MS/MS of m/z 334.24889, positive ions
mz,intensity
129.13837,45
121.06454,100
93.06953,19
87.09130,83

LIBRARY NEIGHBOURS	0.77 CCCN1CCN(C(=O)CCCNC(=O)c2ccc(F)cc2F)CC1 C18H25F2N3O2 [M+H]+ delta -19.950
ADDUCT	[M+H]+
FORMULA	C19H31N3O2
SMILES	CC(C)Oc1ccc(C(C)NC(=O)N2CCN(C(C)C)CC2)cc1
INSTRUMENT	Orbitrap ID-X
COLLISION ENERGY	NCE 60%
